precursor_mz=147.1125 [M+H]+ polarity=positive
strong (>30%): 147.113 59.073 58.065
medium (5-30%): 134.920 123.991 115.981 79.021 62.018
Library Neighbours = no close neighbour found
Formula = C6H15N2O2+
Rdbe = 1
Class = Organic acids and derivatives > Carboxylic acids and derivatives > Amino acids, peptides, and analogues
Smiles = C[N+](C)(C)NCCC(=O)O
Name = Mildronate
Instrument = Orbitrap ID-X
Collision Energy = 20% (normalized)
